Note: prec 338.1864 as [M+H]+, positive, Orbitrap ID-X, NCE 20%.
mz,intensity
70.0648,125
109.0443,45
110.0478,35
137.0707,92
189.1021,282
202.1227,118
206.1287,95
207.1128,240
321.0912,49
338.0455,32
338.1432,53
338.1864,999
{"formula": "C20H23N3O2", "smiles": "Cc1ccccc1CC(=O)N1CC(Cn2nc(C3CC3)ccc2=O)C1"}
